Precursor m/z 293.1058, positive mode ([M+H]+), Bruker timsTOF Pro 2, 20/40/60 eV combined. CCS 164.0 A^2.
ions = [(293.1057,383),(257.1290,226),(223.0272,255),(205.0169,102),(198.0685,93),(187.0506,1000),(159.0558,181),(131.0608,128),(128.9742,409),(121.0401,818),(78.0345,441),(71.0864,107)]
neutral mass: 292.0979
fragments: 257.1290 C15H17N2O2+; 223.0272 C10H8ClN2O2+; 187.0506 C10H7N2O2+; 159.0558 C9H7N2O+; 128.9742 C5H2ClO2+; 121.0401 C6H5N2O+; 78.0345 C5H4N+; 71.0864 C5H11+
formula: C15H17ClN2O2
smiles: CC(C)(C)CN(C(=O)c1ccc(Cl)o1)c1ccccn1
name: 5-chloro-N-(2,2-dimethylpropyl)-N-(pyridin-2-yl)furan-2-carboxamide
